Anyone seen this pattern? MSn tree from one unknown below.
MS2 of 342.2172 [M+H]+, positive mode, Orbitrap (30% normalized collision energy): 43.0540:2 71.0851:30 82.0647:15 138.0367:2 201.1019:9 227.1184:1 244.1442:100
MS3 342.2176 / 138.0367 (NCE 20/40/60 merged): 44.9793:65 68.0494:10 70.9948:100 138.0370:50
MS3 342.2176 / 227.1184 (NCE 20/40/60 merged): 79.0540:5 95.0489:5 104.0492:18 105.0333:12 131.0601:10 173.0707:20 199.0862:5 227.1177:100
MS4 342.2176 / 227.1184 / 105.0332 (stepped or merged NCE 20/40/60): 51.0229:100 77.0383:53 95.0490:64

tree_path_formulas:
C20H28N3O2+, minus C6H13NO gives C14H15N2O+, minus C7H10N2 gives C7H5O+
MolecularFormula: C20H27N3O2
Canonical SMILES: CCC(CC)C(=O)N1CCC(Cc2nnc(-c3ccccc3)o2)CC1
